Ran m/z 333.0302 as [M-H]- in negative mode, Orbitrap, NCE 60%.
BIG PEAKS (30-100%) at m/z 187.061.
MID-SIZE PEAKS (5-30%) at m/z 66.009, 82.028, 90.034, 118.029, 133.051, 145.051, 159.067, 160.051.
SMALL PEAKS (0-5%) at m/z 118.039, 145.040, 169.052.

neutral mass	334.0388
candidate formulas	C11H18ClF2O3PS (+1.2 ppm), C16H15ClN2S2 (+2.9 ppm), C8H17Cl2N4O4P (+3.1 ppm), C15H12Cl2N4O (-4.0 ppm); 59 CHNOPSFCl formulas within 5 ppm
formula	C15H12Cl2N4O
precursor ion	C15H11Cl2N4O-
fragments	187.061 C9H7N4O-, 145.051 C7H5N4-, 133.051 C6H5N4-
rdbe	11
groups	ketone; benzene ring; aryl chloride
smiles	O=C1CCCC2=C1C(c1ccc(Cl)cc1Cl)n1ncnc1N2
